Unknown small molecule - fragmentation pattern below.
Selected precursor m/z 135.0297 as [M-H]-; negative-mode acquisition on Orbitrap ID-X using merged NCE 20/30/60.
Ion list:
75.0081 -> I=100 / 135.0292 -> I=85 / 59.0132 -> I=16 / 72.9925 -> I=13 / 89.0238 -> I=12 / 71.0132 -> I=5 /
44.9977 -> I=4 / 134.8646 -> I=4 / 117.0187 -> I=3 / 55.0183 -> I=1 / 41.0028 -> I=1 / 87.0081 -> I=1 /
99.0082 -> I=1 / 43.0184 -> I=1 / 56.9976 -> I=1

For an [M-H]- ion, the uncharged species has mass 135.0297 + 1.0073 = 136.0370 Da.
If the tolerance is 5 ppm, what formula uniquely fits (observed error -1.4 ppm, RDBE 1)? C4H8O5
Diagnostic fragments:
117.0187 C4H5O4-, loss of water (H2O)
89.0238 C3H5O3-, loss of formic acid (or H2O + CO) (CH2O2)
75.0081 C2H3O3-, loss of C2H4O2
72.9925 C2HO3-, loss of C2H6O2
71.0132 C3H3O2-, loss of CH4O3
59.0132 C2H3O2-, loss of C2H4O3; acetate or sugar cross-ring ion
44.9977 CHO2-, loss of C3H6O3
Substructures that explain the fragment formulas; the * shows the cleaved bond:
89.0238 *C(O)C(O)CO
75.0081 *C(O)C(=O)O
72.9925 *C(O)C(=O)O
59.0132 *C(O)CO
The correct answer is L-threonic acid, C4H8O5, SMILES O=C(O)C(O)C(O)CO.
